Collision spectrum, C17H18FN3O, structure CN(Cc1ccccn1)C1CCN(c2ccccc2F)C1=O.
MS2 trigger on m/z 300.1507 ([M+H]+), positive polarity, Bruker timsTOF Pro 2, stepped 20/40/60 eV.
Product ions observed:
72.081 | 31 C4H10N+
77.039 | 38
92.050 | 262 C6H6N+
94.066 | 29 C6H8N+
106.066 | 37 C7H8N+
107.061 | 113
118.066 | 29 C8H8N+
120.081 | 30 C8H10N+
121.077 | 55
122.040 | 56 C7H5FN+
124.056 | 233 C7H7FN+
149.108 | 999 C9H13N2+
161.108 | 73 C10H13N2+
193.078 | 52 C10H10FN2O+
193.114 | 30 C11H14FN2+
300.151 | 570 C17H19FN3O+
Ion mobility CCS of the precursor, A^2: 167.8
